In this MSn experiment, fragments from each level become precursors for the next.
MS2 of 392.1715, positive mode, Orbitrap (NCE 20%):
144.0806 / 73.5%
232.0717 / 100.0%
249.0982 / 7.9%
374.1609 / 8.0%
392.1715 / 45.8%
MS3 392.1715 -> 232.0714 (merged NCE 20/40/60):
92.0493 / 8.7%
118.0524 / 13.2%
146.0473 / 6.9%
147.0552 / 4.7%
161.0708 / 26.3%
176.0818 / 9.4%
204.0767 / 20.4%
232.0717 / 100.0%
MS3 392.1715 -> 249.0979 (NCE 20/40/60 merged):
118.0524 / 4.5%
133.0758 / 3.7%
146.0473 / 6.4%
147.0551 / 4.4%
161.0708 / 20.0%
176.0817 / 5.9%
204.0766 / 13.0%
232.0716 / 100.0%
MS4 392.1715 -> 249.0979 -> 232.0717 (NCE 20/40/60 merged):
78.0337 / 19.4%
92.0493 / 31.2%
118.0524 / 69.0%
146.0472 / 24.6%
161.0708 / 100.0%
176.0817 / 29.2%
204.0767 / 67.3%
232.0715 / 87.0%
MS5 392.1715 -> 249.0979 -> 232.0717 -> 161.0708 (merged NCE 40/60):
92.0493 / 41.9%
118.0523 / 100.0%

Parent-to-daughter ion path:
C21H22N5O3+ -(C10H12N2)-> C11H10N3O3+
C21H22N5O3+ -(C10H9N)-> C11H13N4O3+ -(H3N)-> C11H10N3O3+
{"adduct": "[M+H]+", "formula": "C21H21N5O3", "smiles": "Cc1cc(C(=O)NCCc2c[nH]c3ccccc23)c2c(=O)n(C)c(=O)n(C)c2n1", "name": "N-[2-(1H-INDOL-3-YL)ETHYL]-1,3,7-TRIMETHYL-2,4-DIOXO-1H,2H,3H,4H-PYRIDO[2,3-D]PYRIMIDINE-5-CARBOXAMIDE"}
